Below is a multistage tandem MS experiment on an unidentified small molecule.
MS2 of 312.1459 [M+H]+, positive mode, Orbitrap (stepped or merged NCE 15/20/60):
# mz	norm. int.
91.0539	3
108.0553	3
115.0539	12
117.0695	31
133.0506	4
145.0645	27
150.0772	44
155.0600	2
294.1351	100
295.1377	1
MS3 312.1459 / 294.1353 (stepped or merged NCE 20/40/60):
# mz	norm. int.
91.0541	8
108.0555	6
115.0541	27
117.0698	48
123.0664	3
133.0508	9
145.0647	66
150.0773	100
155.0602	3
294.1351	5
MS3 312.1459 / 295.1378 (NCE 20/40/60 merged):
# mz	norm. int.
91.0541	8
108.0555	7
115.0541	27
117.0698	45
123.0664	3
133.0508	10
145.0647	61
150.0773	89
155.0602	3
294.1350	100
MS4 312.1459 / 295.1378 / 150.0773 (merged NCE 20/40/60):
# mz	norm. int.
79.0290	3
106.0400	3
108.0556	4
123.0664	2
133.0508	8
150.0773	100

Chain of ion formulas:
C16H18N5O2+, minus H2O gives C16H16N5O+
{"formula": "C16H17N5O2", "smiles": "n1cnc(NCC2(O)CCOc3ccccc32)c2ncn(C)c12"}
